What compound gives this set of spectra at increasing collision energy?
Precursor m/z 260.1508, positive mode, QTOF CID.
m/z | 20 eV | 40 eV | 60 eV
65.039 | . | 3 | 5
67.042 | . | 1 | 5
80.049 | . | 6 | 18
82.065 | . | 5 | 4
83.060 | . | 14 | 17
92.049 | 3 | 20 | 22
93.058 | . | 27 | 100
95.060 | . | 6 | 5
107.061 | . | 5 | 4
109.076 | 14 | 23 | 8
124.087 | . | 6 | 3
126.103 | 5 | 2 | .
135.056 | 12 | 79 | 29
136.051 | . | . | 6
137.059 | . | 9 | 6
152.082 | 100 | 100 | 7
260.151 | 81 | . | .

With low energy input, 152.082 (C7H10N3O+) is the prominent product ion; with high energy input, 93.058 (C6H7N+) is.
1. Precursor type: [M+H]+
2. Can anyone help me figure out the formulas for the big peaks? 152.082 C7H10N3O+; 135.056 C7H7N2O+; 109.076 C6H9N2+; 93.058 C6H7N+; 92.049 C6H6N+; 80.049 C5H6N+
3. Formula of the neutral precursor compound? C13H17N5O
4. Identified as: 1-[(pyridin-3-yl)methyl]-3-(1,3,5-trimethyl-1H-pyrazol-4-yl)urea
5. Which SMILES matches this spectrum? Cc1nn(C)c(C)c1NC(=O)NCc1cccnc1
